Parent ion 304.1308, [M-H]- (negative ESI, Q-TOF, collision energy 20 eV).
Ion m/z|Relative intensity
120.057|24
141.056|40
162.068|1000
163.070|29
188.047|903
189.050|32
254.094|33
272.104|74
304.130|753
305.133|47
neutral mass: 305.1376
formula: C15H19N3O4
smiles: COC(=O)CCCCC(=O)Nc1cc(-c2ccc(C)o2)n[nH]1
